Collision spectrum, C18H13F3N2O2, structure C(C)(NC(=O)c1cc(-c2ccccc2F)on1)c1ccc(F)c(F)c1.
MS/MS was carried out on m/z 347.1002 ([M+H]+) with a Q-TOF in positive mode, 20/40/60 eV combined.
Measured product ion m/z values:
STRONG: [141.051 [C8H7F2+], 190.030 [C10H5FNO2+], 207.057 [C10H8FN2O2+]]
MEDIUM: [75.023 [C6H3+], 101.040, 121.046, 123.023, 191.027]
WEAK: [95.029 [C6H4F+], 107.027, 115.036 [C6H5F2+], 208.044 [C10H6F2N2O+]]
Ion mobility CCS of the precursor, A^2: 256.9
